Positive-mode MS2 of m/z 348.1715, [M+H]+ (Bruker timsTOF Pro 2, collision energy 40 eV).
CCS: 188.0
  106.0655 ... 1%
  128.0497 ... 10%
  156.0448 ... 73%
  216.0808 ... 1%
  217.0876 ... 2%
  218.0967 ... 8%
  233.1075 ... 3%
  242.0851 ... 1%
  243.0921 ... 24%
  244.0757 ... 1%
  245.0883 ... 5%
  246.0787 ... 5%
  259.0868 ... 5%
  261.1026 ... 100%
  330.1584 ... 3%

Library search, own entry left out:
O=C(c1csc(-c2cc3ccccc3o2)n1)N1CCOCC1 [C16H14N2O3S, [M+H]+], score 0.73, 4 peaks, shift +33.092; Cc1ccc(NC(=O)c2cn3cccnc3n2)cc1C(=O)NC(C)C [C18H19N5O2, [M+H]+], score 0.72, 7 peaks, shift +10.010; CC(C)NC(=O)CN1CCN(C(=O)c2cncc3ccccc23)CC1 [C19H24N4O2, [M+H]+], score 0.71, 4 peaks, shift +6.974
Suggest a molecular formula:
C21H21N3O2
Functional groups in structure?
amide, tertiary amine, benzene ring, pyridine, morpholine
Can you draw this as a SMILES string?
O=C(Nc1cccc(CN2CCOCC2)c1)c1cccc2cccnc12
Name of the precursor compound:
N-{3-[(morpholin-4-yl)methyl]phenyl}quinoline-8-carboxamide
